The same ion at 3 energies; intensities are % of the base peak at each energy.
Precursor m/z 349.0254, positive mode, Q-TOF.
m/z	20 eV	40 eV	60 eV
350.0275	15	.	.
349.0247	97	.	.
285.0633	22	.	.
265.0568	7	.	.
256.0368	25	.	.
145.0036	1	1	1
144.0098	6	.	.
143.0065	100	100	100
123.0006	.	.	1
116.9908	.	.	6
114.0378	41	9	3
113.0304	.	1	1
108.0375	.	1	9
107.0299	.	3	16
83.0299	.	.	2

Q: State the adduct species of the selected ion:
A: [M+H]+
Q: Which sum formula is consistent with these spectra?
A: C13H14ClFN2O2S2
Q: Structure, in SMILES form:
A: Cc1cnc(CCNS(=O)(=O)Cc2ccc(F)c(Cl)c2)s1
